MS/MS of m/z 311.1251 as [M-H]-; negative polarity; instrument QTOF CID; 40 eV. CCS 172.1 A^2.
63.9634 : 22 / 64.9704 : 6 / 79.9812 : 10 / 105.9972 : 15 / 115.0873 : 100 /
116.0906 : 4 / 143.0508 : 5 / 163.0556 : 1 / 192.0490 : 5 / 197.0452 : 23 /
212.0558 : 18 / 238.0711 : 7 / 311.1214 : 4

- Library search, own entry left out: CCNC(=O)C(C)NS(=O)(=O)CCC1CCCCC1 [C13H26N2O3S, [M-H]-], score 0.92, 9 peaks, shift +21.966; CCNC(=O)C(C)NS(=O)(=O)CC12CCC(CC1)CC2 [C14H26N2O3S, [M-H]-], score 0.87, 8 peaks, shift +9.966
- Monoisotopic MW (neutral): 312.1319
- Neutral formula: C12H22F2N2O3S
- Best-matching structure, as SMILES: CCNC(=O)C(C)NS(=O)(=O)CC1CCC(F)(F)CC1
- Chemical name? 2-[(4,4-difluorocyclohexyl)methanesulfonamido]-N-ethylpropanamide
